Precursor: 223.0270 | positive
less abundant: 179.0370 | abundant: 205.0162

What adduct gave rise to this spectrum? [M+H]+
Candidate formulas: C10H7ClN2O2 (+0.5 ppm), C8H3FN4O3 (+3.6 ppm), C6H8FN2O4P (-3.8 ppm); 11 CHNOPSFCl formulas within 5 ppm
Give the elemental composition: C10H7ClN2O2
Which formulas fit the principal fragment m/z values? 205.0162 C10H6ClN2O+, 179.0370 C9H8ClN2+
In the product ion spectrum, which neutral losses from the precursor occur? H2O (water) to 205.0162; CO2 (carbon dioxide) to 179.0370
Please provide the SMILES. O=C(O)c1cccn1-c1ncccc1Cl
Which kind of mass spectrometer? Orbitrap ID-X
Collision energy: NCE 20
